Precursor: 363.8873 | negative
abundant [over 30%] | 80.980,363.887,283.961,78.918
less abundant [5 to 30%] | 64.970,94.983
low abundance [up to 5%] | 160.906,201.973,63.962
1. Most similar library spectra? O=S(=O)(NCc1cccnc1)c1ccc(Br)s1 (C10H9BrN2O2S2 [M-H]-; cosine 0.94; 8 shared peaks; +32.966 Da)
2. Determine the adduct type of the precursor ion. [M-H]-
3. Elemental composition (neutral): C11H9BrClNO2S2
4. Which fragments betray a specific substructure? 78.918 = bromide
5. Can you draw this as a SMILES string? O=S(=O)(NCc1ccc(Cl)cc1)c1ccc(Br)s1
6. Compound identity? 5-bromo-N-(4-chlorobenzyl)-2-thiophenesulfonamide
7. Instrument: Orbitrap ID-X
8. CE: NCE 20/30/45/60 merged
